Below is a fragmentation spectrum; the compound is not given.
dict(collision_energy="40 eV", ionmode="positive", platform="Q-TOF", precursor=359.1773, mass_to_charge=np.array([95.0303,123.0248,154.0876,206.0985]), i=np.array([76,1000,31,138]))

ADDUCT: [M+H]+
FORMULA: C20H23FN2O3
SMILES: COc1cc(NC2CCCN(C(=O)c3ccc(F)cc3)C2)cc(OC)c1
